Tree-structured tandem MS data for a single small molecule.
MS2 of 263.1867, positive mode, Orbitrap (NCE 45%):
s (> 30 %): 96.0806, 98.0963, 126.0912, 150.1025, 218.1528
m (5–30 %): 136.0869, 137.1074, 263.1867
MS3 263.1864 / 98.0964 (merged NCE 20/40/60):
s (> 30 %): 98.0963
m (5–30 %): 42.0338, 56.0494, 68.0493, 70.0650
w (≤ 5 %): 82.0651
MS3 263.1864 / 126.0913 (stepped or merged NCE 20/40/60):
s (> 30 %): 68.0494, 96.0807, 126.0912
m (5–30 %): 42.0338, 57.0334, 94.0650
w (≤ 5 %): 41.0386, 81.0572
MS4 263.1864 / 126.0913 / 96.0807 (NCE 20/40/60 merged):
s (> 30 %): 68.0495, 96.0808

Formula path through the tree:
C14H23N4O+, minus C8H11N3O gives C6H12N+
C14H23N4O+, minus C7H11N3 gives C7H12NO+, minus CH2O gives C6H10N+
- So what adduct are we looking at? [M+H]+
- Deduce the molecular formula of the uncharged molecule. C14H22N4O
- Structure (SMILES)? CC1CN(C2COC2)CC(C)N1c1ccc(N)nc1
- Library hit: 5-[(2S,6S)-2,6-Dimethyl-4-(oxetan-3-yl)piperazin-1-yl]pyridin-2-amine
